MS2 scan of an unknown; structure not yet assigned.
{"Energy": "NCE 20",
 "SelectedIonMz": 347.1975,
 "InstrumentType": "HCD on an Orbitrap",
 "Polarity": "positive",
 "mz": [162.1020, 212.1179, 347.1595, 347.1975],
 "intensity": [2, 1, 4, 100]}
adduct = [M+H]+
formula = C20H22N6
groups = benzene ring, piperazine, pyrimidine
smiles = Cc1nc2ccccc2nc1N1CCN(c2ncnc3c2CCC3)CC1
